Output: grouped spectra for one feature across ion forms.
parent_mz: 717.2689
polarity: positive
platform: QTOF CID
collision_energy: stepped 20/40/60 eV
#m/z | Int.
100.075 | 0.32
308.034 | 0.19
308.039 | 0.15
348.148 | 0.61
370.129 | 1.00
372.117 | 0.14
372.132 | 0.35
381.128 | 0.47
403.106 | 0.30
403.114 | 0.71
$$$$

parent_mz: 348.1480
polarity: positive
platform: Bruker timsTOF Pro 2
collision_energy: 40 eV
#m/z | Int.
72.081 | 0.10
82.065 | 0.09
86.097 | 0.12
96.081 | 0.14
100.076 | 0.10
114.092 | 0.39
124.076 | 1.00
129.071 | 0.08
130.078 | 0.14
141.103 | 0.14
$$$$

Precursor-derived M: 347.1398 from 717.2689 as [2M+Na]+, 347.1407 from 348.1480 as [M+H]+.
Formula: C18H22ClN3O2
Fragments: from the [2M+Na]+ precursor, 370.129 C18H22ClN3NaO2+, 100.075 C5H10NO+
Smiles: Cc1noc(C(C)C)c1NC(=O)NC1CC(c2ccc(Cl)cc2)C1
